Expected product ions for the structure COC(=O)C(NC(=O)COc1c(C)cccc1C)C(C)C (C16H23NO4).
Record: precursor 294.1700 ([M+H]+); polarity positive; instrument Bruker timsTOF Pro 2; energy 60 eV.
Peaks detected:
INTENSE, over 30%: 105.0709 [C8H9+], 77.0390 [C6H5+], 79.0548 [C6H7+]
MODERATE, 5 to 30%: 103.0552 [C8H7+]
FAINT, up to 5%: 91.0548 [C7H7+], 98.0612 [C5H8NO+], 72.0810 [C4H10N+], 84.0814 [C5H10N+]
CCS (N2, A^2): 169.7
